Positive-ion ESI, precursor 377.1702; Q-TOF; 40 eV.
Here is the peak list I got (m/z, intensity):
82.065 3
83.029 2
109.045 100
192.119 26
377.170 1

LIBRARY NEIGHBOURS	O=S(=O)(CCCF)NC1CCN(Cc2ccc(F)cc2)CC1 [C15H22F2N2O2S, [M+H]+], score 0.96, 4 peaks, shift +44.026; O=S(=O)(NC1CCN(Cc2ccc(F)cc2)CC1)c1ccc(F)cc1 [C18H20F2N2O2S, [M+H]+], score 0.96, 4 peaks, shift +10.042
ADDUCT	[M+H]+
FORMULA	C20H25FN2O2S
FRAGMENTS	192.119 C12H15FN+, 109.045 C7H6F+
DIAGNOSTIC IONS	109.045 = fluorobenzyl
SMILES	CCc1ccc(S(=O)(=O)NC2CCN(Cc3ccccc3F)CC2)cc1
